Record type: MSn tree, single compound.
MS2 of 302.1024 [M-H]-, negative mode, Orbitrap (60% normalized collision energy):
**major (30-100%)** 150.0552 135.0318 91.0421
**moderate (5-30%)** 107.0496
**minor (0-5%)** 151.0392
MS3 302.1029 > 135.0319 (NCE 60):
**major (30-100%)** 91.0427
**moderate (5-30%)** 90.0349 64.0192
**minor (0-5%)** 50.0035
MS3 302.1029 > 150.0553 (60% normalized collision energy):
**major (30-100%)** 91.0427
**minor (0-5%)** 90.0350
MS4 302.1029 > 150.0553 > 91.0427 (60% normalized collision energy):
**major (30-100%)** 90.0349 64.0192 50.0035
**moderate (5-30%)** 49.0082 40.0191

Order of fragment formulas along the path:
C16H16NO5- -(C9H11O3)-> C7H5NO2-
C16H16NO5- -(C8H8O3)-> C8H8NO2- -(C2H3O2)-> C6H5N-
{"formula": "C16H17NO5", "smiles": "COC(=O)c1ccc(NC(=O)C2CC=CCC2C(=O)O)cc1", "name": "6-{[4-(methoxycarbonyl)anilino]carbonyl}-3-cyclohexene-1-carboxylic acid"}
